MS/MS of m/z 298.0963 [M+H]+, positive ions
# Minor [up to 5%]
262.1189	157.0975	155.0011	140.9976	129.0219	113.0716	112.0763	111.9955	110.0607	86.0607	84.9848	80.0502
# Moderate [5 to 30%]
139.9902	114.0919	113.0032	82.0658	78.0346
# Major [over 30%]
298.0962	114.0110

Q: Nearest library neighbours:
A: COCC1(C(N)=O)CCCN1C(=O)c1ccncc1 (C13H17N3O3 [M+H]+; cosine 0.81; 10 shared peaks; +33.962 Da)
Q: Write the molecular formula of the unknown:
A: C13H16ClN3O3
Q: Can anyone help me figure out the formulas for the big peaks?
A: 139.9902 C6H3ClNO+; 114.0919 C6H12NO+; 114.0110 C5H5ClN+; 82.0658 C5H8N+; 78.0346 C5H4N+
Q: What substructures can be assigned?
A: amide; methoxy; pyridine; pyrrolidine; aryl chloride
Q: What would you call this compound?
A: 1-(3-chloropyridine-4-carbonyl)-2-(methoxymethyl)pyrrolidine-2-carboxamide
Q: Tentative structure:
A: COCC1(C(N)=O)CCCN1C(=O)c1ccncc1Cl
Q: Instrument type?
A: Bruker timsTOF Pro 2
Q: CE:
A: stepped 20/40/60 eV
